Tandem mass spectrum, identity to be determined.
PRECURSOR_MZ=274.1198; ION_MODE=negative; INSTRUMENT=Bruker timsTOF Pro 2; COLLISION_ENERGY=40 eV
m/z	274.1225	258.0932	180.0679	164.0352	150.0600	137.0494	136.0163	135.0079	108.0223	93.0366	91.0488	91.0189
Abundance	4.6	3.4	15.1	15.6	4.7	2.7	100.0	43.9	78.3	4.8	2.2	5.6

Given [M-H]-, one obtains M = 274.1198 + 1.0073 = 275.1271 Da.
17 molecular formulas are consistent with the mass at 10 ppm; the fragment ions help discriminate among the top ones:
C14H17N3O3 +0.3 ppm, 97%
C9H18ClN7O +3.4 ppm, 94%
C8H18N7O2P +4.1 ppm, 96%
C12H22NO4P -5.7 ppm, 78%
C12H16F3N3O +9.2 ppm, 97%
Coverage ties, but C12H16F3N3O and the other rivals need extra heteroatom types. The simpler C14H17N3O3 is right (+0.3 ppm; RDBE 8).
How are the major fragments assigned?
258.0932 C13H12N3O3-, loss of CH4
180.0679 C9H10NO3-, loss of C5H6N2
164.0352 C8H6NO3-, loss of C6H10N2
93.0366 C6H5O-, loss of C8H11N3O2
91.0189 C6H3O-, loss of C8H13N3O2
Matched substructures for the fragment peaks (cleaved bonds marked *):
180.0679 *N(C)C(=O)c1ccc(OC)cc1O
93.0366 *c1ccc(*)c(O)c1
91.0189 *c1ccc(*)c(O)c1
Match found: C14H17N3O3 / COc1ccc(C(=O)N(C)Cc2cnn(C)c2)c(O)c1
Caveat: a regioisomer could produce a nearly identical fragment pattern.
